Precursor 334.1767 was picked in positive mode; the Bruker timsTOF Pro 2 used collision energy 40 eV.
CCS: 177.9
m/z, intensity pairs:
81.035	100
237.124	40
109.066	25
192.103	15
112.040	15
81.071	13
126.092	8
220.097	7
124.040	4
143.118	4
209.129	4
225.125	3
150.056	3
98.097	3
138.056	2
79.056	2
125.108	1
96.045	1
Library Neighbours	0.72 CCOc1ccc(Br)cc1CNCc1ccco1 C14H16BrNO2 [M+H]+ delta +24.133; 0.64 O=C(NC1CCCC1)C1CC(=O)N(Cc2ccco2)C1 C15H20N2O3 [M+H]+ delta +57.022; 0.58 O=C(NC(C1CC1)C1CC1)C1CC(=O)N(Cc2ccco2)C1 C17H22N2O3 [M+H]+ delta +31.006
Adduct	[M+H]+
Neutral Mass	333.1689
Formula	C17H23N3O4
Rdbe	8
Smiles	c1ccc(CN2CC(C(=O)N3CC(C(N)=O)CCC3C)CC2=O)o1
Name	1-{1-[(furan-2-yl)methyl]-5-oxopyrrolidine-3-carbonyl}-6-methylpiperidine-3-carboxamide
